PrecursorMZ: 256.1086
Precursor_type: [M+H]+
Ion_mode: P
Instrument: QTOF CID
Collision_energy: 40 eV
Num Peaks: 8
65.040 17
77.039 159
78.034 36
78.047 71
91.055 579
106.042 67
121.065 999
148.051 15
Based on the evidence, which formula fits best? C14H13N3O2. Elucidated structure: COc1cccc(Cn2nc3ccccn3c2=O)c1.
